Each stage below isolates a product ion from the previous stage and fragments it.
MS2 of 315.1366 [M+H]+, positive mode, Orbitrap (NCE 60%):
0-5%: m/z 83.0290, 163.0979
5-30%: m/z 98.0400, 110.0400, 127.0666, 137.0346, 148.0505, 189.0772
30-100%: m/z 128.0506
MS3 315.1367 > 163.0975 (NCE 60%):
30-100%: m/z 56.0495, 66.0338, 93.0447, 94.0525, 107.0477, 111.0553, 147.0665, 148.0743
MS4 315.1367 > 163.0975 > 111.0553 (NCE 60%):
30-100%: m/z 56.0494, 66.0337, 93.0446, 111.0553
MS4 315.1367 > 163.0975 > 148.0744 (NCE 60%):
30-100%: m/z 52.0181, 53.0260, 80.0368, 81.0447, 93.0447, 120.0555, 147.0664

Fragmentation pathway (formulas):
C15H16FN6O+ -(C7H5FN2O)-> C8H11N4+ -(CH3)-> C7H8N4+
Q: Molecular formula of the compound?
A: C15H15FN6O
Q: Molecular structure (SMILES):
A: Cc1nn(C)c2ncc(NC(=O)NCc3ncccc3F)cc12
